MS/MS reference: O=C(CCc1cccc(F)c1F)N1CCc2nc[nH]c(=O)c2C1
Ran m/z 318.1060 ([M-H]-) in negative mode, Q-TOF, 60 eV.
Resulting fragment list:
"m/z","Abundance"
"93.045","4"
"121.041","100"
"123.056","4"
"134.041","11"
"142.029","5"
"162.036","7"
"164.052","6"
Ion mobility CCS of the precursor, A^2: 169.8
